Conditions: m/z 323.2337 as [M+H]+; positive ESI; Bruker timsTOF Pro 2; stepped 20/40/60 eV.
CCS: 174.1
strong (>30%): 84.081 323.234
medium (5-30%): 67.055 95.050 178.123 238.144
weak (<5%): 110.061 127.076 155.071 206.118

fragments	238.144 C13H20NO3+; 178.123 C11H16NO+; 84.081 C5H10N+
formula	C18H30N2O3
groups	ester, amide, methoxy, tertiary amine, piperidine
smiles	COC(=O)C1CCCC1C(=O)N1CCCC(N2CCCCC2)C1
name	methyl 2-{[1,3'-bipiperidine]-1'-carbonyl}cyclopentane-1-carboxylate
